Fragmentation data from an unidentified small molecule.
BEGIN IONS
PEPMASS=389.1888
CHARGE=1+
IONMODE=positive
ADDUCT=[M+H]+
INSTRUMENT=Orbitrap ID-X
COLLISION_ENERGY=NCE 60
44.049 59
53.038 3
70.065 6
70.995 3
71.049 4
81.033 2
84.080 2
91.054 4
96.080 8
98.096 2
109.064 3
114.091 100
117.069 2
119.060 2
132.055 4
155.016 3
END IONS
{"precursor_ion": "C21H29N2O3S+", "fragments": "114.091 C6H12NO+, 109.064 C7H9O+, 96.080 C6H10N+, 91.054 C7H7+, 71.049 C4H7O+, 70.065 C4H8N+, 44.049 C2H6N+", "formula": "C21H28N2O3S", "smiles": "Cc1ccc(S(=O)(=O)NC(CCN2CCC(O)CC2)c2ccccc2)cc1"}
